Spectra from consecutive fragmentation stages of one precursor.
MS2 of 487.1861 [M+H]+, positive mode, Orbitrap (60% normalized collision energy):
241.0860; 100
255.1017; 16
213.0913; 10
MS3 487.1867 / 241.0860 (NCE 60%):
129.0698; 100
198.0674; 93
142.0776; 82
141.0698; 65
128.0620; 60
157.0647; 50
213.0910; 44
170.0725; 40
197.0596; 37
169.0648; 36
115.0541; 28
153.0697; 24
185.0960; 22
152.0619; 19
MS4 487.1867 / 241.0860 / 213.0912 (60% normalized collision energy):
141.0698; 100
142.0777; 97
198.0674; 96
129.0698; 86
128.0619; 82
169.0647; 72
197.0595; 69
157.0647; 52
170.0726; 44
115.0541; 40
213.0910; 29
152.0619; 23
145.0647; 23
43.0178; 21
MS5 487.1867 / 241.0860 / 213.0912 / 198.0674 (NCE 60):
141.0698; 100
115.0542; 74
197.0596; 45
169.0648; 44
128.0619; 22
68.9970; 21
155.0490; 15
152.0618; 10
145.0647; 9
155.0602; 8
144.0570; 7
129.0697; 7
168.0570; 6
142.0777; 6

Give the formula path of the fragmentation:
C28H27N2O6+, minus C13H14N2O3 gives C15H13O3+, minus CO gives C14H13O2+, minus CH3 gives C13H10O2+
FORMULA: C28H26N2O6
CLASS: Phenylpropanoids and polyketides > Coumarins and derivatives
SMILES: Cc1oc2cc3oc(=O)c(CCC(=O)NC(Cc4c[nH]c5ccccc45)C(=O)O)c(C)c3cc2c1C
NAME: EiM07-28450
